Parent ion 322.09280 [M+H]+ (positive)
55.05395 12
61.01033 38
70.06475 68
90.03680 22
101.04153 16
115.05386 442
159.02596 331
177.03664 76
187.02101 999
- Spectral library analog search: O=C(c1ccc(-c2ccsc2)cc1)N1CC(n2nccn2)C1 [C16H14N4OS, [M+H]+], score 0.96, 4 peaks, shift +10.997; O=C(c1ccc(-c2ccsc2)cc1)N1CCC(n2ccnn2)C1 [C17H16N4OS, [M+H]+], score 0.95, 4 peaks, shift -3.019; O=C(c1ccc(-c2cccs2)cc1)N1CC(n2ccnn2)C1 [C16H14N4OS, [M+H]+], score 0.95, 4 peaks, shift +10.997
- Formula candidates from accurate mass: C16H19NO2S2 (-0.6 ppm), C11H11F4N5O2 (+2.0 ppm), C8H13ClFN9O2 (-3.0 ppm), C10H16ClN5O5 (+4.8 ppm); 31 CHNOPSFCl formulas within 5 ppm
- Assigned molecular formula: C16H19NO2S2
- Which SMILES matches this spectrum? C(CC(O)CNC(=O)c1ccc(-c2ccsc2)cc1)SC
- Instrument: Orbitrap ID-X
- Collision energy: NCE 60%
